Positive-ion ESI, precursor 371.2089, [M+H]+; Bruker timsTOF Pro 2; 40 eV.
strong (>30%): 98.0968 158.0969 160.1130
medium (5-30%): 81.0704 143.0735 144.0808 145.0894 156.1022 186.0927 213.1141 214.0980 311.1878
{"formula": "C20H26N4O3", "smiles": "COC(=O)C1(NC(=O)Cc2nnn(-c3ccc(C)cc3)c2C)CCCCC1", "name": "methyl 1-{2-[5-methyl-1-(4-methylphenyl)-1H-1,2,3-triazol-4-yl]acetamido}cyclohexane-1-carboxylate"}
